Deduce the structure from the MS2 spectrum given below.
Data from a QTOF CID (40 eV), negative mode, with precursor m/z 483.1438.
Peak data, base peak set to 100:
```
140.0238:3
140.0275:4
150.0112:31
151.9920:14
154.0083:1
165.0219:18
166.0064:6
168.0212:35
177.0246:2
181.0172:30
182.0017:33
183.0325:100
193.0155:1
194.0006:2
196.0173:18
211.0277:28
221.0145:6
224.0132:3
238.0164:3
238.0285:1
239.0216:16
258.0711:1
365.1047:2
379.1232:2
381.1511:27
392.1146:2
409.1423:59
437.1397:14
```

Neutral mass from [M+HCOO]-: 483.1438 - 44.9982 = 438.1456 Da.
Within 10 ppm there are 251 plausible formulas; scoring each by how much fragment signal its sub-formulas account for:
C22H23N4O4P -0.2 ppm, 100%
C23H23ClN4O3 -0.6 ppm, 100%
C21H19FN6O4 +0.9 ppm, 100%
C18H24Cl2N8O +1.3 ppm, 100%
C19H21F3N6OS +1.4 ppm, 100%
Fragment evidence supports C23H23ClN4O3 and C22H23N4O4P equally; accepted formula C23H23ClN4O3 at -0.6 ppm with RDBE 14.
Key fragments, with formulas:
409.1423 C22H22ClN4O2-, loss of C2H2O3
183.0325 C8H8ClN2O-, loss of C16H16N2O4
182.0017 C8H5ClNO2-, loss of C16H19N3O3
181.0172 C8H6ClN2O-, loss of C16H18N2O4
150.0112 C8H5ClN-, loss of C16H19N3O5
Explained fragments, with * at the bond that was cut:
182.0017 *N1C(=O)COc2ccc(Cl)cc21
The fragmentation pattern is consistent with Cc1nn(Cc2ccccc2)c(C)c1CNC(=O)CN1C(=O)COc2ccc(Cl)cc21, formula C23H23ClN4O3.
